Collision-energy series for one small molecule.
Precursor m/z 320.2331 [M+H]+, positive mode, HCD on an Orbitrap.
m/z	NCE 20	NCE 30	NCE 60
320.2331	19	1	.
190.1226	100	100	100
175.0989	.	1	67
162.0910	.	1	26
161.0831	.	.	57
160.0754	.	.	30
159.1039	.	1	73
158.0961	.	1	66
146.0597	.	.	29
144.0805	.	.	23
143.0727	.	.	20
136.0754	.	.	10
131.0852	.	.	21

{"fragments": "190.1226 C12H16NO+, 175.0989 C11H13NO+, 162.0910 C10H12NO+, 161.0831 C10H11NO+, 160.0754 C10H10NO+, 159.1039 C11H13N+, 158.0961 C11H12N+, 146.0597 C9H8NO+", "formula": "C18H29N3O2", "smiles": "COc1c(N)ccc2c1CCCC(N1CCN(CCO)CC1)C2"}
